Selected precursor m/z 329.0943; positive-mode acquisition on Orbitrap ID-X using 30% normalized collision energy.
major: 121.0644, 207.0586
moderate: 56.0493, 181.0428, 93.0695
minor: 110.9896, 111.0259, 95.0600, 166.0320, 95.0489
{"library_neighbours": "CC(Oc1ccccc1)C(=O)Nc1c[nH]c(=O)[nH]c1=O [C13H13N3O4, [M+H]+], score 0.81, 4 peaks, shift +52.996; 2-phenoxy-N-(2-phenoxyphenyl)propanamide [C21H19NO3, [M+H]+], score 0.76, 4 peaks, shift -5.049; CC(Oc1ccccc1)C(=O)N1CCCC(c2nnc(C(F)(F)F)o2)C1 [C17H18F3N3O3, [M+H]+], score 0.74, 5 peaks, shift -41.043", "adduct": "[M+H]+", "candidate_formulas": "C18H9FN6 (-0.8 ppm), C10H13FN8O2S (+1.2 ppm), C14H20ClF3OS (-1.6 ppm), C17H16N2O3S (-3.5 ppm), C11H15F3N2O6 (-3.6 ppm); 40 CHNOPSFCl formulas within 5 ppm", "formula": "C17H16N2O3S", "smiles": "CC(Oc1ccccc1)C(=O)NCc1cc(-c2cccs2)on1"}
